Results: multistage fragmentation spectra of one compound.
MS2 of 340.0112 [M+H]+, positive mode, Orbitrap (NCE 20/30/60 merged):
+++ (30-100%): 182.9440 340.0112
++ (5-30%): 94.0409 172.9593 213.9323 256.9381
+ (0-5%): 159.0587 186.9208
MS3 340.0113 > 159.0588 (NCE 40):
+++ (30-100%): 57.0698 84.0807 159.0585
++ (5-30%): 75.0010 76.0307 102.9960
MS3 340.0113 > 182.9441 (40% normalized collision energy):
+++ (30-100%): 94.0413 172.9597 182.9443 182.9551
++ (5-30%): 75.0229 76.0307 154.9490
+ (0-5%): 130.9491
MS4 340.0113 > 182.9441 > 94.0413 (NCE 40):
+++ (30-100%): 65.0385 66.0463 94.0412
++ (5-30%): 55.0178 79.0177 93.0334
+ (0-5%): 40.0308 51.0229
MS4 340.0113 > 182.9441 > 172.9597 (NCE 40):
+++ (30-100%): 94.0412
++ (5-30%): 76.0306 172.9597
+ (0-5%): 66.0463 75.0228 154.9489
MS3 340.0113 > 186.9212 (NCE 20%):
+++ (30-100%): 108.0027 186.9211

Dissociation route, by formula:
C13H15BrN3OS+ -(C6H11N3S)-> C7H4BrO+
Molecular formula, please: C13H14BrN3OS
Best-matching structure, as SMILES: CC(C)(C)c1nsc(NC(=O)c2ccccc2Br)n1
